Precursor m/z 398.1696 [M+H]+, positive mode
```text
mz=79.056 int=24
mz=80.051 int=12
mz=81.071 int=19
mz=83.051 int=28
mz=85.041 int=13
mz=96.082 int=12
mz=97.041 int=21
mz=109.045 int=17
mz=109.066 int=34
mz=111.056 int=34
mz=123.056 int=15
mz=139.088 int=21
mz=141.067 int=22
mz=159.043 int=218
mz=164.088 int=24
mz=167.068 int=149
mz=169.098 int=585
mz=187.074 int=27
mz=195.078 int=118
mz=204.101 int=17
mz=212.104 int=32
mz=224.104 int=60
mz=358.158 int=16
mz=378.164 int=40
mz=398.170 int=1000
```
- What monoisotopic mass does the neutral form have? 397.1613
- Determine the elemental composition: C19H22F3N3O3
- Give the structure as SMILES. CC(CNC(=O)Nc1cc(C2CCOCC2)on1)c1ccc(C(F)(F)F)cc1
- Instrument: Bruker timsTOF Pro 2
- Energy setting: stepped 20/40/60 eV
- CCS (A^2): 187.7
